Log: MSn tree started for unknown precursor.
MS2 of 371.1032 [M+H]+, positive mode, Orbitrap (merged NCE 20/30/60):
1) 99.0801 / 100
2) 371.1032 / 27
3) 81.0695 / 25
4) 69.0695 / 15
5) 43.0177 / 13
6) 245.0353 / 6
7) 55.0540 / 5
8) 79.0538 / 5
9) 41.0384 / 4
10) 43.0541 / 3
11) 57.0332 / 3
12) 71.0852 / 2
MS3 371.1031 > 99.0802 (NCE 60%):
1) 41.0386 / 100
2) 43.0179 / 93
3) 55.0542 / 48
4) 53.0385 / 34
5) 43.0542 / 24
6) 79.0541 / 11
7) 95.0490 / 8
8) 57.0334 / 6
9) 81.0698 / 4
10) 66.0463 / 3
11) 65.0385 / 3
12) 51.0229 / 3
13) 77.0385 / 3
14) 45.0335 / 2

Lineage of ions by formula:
C17H18F3N2O2S+ -(C11H7F3N2OS)-> C6H11O+
Question: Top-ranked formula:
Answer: C17H17F3N2O2S
Question: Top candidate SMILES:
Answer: C1COCCC1(C)C(=O)Nc1nc(-c2cccc(C(F)(F)F)c2)cs1
